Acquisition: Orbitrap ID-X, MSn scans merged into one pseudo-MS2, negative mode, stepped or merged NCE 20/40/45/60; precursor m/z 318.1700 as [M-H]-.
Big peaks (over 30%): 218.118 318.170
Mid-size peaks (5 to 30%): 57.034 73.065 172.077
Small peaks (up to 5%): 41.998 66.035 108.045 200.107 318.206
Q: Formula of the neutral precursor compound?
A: C18H25NO4
Q: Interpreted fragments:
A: 218.118 C13H16NO2-; 172.077 C11H10NO-; 73.065 C4H9O-; 57.034 C3H5O-; 41.998 CNO-
Q: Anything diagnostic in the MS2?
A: 41.998 = cyanate
Q: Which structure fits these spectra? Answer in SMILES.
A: CC(C)(C)OC(=O)N1CCC(Cc2ccccc2)(C(=O)O)CC1
